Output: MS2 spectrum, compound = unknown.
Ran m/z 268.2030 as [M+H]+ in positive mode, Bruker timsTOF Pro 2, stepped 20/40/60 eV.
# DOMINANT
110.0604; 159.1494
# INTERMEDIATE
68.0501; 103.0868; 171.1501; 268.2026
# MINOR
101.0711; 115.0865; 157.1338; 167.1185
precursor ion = C14H26N3O2+
formula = C14H25N3O2
groups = amide; tertiary amine
smiles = CCN(CC(=O)NC(C)(C)C)Cc1c(C)noc1C
